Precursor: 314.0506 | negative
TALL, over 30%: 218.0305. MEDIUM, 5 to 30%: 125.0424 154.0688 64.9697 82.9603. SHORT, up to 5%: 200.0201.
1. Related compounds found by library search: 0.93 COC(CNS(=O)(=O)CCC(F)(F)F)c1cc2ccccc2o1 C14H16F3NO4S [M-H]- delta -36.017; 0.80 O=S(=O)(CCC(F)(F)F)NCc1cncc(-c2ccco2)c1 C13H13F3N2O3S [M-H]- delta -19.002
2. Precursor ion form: [M-H]-
3. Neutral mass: 315.0575
4. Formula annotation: C11H16F3NO2S2
5. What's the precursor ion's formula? C11H15F3NO2S2-
6. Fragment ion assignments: 218.0305 C8H12NO2S2-, 200.0201 C8H10NOS2-, 64.9697 HO2S-
7. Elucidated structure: CC(C)(CNS(=O)(=O)CCC(F)(F)F)c1ccsc1
8. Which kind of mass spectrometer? Orbitrap ID-X
9. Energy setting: NCE 30%
